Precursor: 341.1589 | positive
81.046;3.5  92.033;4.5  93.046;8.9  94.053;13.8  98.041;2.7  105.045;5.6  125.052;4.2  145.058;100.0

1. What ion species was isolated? [M+H]+
2. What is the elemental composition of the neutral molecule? C16H19F3N4O
3. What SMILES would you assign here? Fc1cccnc1OC1CCN(Cc2cnn(CC(F)F)c2)CC1
4. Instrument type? Bruker timsTOF Pro 2
5. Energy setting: 60 eV
6. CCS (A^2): 182.1
